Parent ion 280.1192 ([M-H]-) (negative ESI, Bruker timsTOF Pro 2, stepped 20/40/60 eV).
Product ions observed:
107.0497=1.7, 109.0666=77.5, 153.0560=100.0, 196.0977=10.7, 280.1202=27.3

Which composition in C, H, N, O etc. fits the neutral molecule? C14H19NO5
Canonical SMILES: c1(C(=O)N2CCOC(CC(=O)O)C2)oc(CC)cc1C
Name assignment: 2-[4-(5-ethyl-3-methylfuran-2-carbonyl)morpholin-2-yl]acetic acid
